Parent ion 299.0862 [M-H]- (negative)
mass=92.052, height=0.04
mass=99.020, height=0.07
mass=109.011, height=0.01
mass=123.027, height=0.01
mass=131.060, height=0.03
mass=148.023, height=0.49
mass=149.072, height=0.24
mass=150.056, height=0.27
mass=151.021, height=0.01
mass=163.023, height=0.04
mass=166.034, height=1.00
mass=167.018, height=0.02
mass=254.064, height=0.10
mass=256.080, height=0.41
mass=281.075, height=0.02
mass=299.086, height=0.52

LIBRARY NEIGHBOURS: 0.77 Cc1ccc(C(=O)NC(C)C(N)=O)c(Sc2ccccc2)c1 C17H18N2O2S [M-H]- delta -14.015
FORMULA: C16H16N2O2S
SMILES: Cc1ccc(C(=O)NCC(N)=O)c(Sc2ccccc2)c1
INSTRUMENT: Bruker timsTOF Pro 2
COLLISION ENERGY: 20 eV
CCS: 167.1
